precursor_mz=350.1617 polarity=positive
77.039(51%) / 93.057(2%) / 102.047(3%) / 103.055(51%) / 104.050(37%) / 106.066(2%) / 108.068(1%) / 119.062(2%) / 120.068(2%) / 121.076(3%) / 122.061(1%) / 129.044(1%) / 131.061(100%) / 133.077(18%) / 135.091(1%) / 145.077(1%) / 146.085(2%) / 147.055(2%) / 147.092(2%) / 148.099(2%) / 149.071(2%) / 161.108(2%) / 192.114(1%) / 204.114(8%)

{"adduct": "[M+H]+", "formula": "C19H19N5O2", "fragments": "131.061 C8H7N2+; 103.055 C8H7+; 77.039 C6H5+", "diagnostic_ions": "77.039 = phenyl", "rdbe": "13", "groups": "amide, urea, benzene ring, pyrazole", "smiles": "O=C(Cn1ncc2ccccc21)Nc1cccc(N2CCCNC2=O)c1", "instrument": "Bruker timsTOF Pro 2", "collision_energy": "60 eV", "ccs": "175.1"}
